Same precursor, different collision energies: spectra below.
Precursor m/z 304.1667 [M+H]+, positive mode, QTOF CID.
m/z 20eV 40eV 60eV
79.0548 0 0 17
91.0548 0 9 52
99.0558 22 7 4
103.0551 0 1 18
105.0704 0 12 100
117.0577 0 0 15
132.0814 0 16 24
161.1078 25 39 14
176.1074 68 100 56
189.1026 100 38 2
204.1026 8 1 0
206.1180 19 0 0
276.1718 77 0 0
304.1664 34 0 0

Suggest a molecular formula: C16H21N3O3
Structure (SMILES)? c1ccccc1C(C(=O)N1CCOCC1)N1CCNC(=O)C1
